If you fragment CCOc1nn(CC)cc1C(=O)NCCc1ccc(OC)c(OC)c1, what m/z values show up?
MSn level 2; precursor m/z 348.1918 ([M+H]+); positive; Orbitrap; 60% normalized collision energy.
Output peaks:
m/z 105.0700;4 "C8H9+" | 111.0190;49 | 133.0648;3 "C9H9O+" | 134.0728;2 "C9H10O+" | 135.0441;2 "C8H7O2+" | 139.0503;100 "C6H7N2O2+" | 139.0866;4 "C7H11N2O+" | 150.0676;11 "C9H10O2+" | 157.0608;27 | 165.0912;8 "C10H13O2+" | 167.0817;22 "C8H11N2O2+".
